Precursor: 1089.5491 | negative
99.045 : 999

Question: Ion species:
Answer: [M+HCOO]-
Question: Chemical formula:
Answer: C52H84O21
Question: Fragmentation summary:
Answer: 99.045 C5H7O2-
Question: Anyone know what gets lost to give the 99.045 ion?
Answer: C48H78O21
Question: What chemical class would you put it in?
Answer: Lipids and lipid-like molecules > Steroids and steroid derivatives > Steroidal glycosides
Question: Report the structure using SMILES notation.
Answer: CC=C(C)C(=O)OC1C(C)OC(OC2C(C)OC(OC3CCC4(C)C(=CCC5C4CCC4(C)C(C(C)OC6OC(COC7OC(CO)C(O)C(O)C7O)C(O)C(O)C6O)CCC54O)C3)CC2OC)C(O)C1OC
Question: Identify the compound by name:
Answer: Hoodigoside O
Question: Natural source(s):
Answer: Hoodia gordonii, Hoodia ruschii, among others
Question: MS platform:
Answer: Orbitrap ID-X
Question: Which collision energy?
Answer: NCE 15
